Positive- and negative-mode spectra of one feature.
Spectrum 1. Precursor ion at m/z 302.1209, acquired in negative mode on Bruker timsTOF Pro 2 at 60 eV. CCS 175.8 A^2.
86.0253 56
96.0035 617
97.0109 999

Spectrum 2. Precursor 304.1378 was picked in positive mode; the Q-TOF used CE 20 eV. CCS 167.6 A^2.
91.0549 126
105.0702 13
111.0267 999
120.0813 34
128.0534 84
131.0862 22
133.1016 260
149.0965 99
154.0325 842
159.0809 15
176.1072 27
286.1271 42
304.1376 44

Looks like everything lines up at 303.1282 from 302.1209 as [M-H]-; 303.1305 from 304.1378 as [M+H]+ neutral.
{"formula": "C17H21NO2S", "fragments": "from the [M-H]- precursor, 97.0109 C5H5S-; 96.0035 C5H4S-; 86.0253 C3H4NO2-", "smiles": "CC(c1ccccc1)C(C)(O)C(=O)NCCc1cccs1"}
